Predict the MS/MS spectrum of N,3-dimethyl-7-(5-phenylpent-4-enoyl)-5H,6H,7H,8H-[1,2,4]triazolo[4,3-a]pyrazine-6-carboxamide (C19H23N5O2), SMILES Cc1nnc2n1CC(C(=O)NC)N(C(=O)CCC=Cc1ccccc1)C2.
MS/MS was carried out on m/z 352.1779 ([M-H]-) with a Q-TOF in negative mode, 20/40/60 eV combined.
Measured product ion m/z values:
# Dominant (>30%)
194.104
# Intermediate (5-30%)
93.047 [C5H5N2-] 96.058 [C4H6N3-] 163.067 [C9H9NO2-] 321.128 [C17H15N5O2-] 321.139 [C18H17N4O2-] 352.180 [C19H22N5O2-]
CCS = 196.4
